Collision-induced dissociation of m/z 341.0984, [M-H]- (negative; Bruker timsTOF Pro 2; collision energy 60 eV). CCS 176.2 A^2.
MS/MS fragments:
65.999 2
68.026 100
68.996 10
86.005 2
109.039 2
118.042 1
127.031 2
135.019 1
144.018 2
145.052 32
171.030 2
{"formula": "C13H13F3N6O2", "smiles": "CC(NC(=O)c1ccnc(-n2cncn2)c1)C(=O)NCC(F)(F)F", "name": "2-{[2-(1H-1,2,4-triazol-1-yl)pyridin-4-yl]formamido}-N-(2,2,2-trifluoroethyl)propanamide"}
